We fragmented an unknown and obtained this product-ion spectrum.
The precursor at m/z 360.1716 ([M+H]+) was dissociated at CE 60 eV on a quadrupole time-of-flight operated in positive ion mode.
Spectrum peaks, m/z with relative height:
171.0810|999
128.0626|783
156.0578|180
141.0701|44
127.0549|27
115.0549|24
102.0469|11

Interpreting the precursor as [M+H]+ gives M = 360.1716 - 1.0073, i.e. 359.1643 Da.
Accurate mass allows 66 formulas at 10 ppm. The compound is C22H21N3O2 (+2.6 ppm, 14 rings plus double bonds).
Interpreting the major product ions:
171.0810 C12H11O+, loss of C10H11N3O
156.0578 C9H6N3+, loss of C13H16O2
141.0701 C11H9+, loss of C11H13N3O2
128.0626 C10H8+, loss of C12H14N3O2
Answer: C22H21N3O2, COc1ccc2cc(CN(C)Cc3cc(=O)n4ccccc4n3)ccc2c1
